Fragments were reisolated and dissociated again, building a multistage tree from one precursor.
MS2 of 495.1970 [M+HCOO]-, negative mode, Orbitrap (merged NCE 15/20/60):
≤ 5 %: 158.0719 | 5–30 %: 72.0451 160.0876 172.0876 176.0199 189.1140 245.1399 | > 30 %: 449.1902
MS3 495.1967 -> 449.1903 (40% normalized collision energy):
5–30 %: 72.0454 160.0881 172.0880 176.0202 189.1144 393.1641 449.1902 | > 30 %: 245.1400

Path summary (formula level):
C22H26F3N6O4- -(CH2O2)-> C21H24F3N6O2-
Formula: C21H25F3N6O2
Class: Pyridopyrimidines
Smiles: CCC(=O)N1CCC(Nc2ncnc3c2CN(c2cnc(OC)c(C(F)(F)F)c2)CC3)C1
Name: Leniolisib
